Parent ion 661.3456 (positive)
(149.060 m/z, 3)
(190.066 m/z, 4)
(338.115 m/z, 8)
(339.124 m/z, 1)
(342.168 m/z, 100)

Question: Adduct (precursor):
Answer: [2M+Na]+
Question: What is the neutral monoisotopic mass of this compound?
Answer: 319.1784
Question: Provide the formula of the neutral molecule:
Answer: C18H25NO4
Question: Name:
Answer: (3-{4-[(oxolan-2-yl)methoxy]piperidine-1-carbonyl}phenyl)methanol
Question: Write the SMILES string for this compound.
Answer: O=C(c1cccc(CO)c1)N1CCC(OCC2CCCO2)CC1
Question: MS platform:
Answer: Bruker timsTOF Pro 2
Question: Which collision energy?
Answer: 40 eV
Question: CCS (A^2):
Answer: 247.7
